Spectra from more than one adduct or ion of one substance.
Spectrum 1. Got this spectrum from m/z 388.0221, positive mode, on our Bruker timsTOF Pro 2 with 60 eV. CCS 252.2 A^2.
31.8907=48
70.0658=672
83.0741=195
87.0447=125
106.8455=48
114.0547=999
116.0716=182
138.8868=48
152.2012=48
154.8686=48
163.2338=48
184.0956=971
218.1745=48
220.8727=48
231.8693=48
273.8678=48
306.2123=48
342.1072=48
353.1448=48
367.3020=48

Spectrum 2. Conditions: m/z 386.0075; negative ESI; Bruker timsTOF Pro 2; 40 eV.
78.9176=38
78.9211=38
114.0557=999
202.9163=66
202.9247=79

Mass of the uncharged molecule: 387.0148 from 388.0221 as [M+H]+; 387.0148 from 386.0075 as [M-H]-.
Formula: C15H18BrNO4S
Fragments: from the [M-H]- precursor, 202.9163 C6H4BrOS-; 114.0557 C5H8NO2-; 78.9176 Br-
Smiles: O=C(O)C1CCCN1C(=O)CCCS(=O)c1ccc(Br)cc1
